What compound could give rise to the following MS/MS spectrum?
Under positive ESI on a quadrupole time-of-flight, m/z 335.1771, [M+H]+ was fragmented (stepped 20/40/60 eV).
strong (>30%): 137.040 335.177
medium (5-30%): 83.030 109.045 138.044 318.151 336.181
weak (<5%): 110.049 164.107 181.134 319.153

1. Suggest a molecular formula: C18H23FN2O3
2. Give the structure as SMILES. Cc1cccc(C(=O)N2CCC(C3OCCC3C(N)=O)CC2)c1F
